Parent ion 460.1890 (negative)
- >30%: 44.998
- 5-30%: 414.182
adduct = [M+HCOO]-
neutral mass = 415.1907
candidate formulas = C22H26FN3O4 (+0.2 ppm), C14H28ClF2N7O3 (-0.5 ppm), C21H31ClFNO4 (-4.3 ppm), C21H29F3NO2P (+4.8 ppm); 55 CHNOPSFCl formulas within 5 ppm
formula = C22H26FN3O4
fragments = 414.182 C22H25FN3O4-
class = Organoheterocyclic compounds > Diazinanes > Piperazines
groups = amide, alcohol, tertiary amine, aniline nitrogen, benzene ring, piperazine, aryl fluoride
name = Flesinoxan
smiles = O=C(NCCN1CCN(c2cccc3c2OCC(CO)O3)CC1)c1ccc(F)cc1
instrument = Orbitrap ID-X
collision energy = 20% (normalized)
